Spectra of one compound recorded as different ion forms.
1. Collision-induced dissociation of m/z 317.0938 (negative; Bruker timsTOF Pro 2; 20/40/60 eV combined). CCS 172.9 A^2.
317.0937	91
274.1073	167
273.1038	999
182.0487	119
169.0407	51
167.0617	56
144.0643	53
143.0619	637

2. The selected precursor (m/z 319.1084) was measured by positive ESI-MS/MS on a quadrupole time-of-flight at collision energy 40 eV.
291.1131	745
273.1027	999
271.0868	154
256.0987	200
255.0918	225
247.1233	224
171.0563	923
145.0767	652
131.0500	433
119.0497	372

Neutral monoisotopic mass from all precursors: 318.1011 from 317.0938 as [M-H]-, 318.1011 from 319.1084 as [M+H]+.
Question: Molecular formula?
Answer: C19H14N2O3
Question: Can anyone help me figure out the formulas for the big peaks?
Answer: from the [M+H]+ precursor, 291.1131 C18H15N2O2+; 273.1027 C18H13N2O+; 171.0563 C10H7N2O+; 145.0767 C9H9N2+; 131.0500 C9H7O+
Question: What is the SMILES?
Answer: O=C1OC(C(=O)Nc2cccc3ncccc23)Cc2ccccc21
